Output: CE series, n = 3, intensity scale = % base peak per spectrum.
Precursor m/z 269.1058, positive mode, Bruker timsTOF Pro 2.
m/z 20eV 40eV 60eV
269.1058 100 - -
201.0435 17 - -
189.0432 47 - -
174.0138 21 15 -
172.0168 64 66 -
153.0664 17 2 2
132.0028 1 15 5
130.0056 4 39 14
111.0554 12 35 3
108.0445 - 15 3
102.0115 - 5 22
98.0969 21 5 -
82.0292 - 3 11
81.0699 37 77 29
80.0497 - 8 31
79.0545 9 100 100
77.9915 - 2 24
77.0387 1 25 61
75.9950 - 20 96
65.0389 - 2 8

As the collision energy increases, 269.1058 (C13H18ClN2O2+) gives way to 79.0545 (C6H7+) as the dominant ion.
Anyone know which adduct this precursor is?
[M+H-H2O]+
Major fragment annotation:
201.0435 C8H10ClN2O2+, 189.0432 C7H10ClN2O2+, 172.0168 C7H7ClNO2+, 153.0664 C7H9N2O2+, 130.0056 C5H5ClNO+, 108.0445 C6H6NO+, 102.0115 C4H5ClN+, 98.0969 C6H12N+
Based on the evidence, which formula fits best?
C13H19ClN2O3
Structure, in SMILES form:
Cc1noc(Cl)c1CCC(=O)NCCC1(O)CCC1
